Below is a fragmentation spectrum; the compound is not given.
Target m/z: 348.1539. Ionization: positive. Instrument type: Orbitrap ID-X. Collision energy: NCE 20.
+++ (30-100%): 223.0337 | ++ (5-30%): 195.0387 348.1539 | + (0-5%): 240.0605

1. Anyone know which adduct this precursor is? [M+H]+
2. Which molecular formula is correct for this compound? C18H22FN3OS
3. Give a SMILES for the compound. CN(CC(=O)NCCC1=CCCCC1)c1nc2c(F)cccc2s1
